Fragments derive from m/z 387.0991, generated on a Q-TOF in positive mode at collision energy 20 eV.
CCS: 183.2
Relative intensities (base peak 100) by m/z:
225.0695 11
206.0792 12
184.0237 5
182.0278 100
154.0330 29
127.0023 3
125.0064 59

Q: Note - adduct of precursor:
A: [M+H]+
Q: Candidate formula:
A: C17H17F3N2O3S
Q: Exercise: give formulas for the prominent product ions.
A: 225.0695 C10H13N2O2S+; 206.0792 C9H11F3NO+
Q: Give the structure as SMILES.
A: FC(F)(F)c1ccc(OCCNC(=O)CNC(=O)c2ccc(C)s2)cc1
Q: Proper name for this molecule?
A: 2-[(5-methylthiophen-2-yl)formamido]-N-{2-[4-(trifluoromethyl)phenoxy]ethyl}acetamide
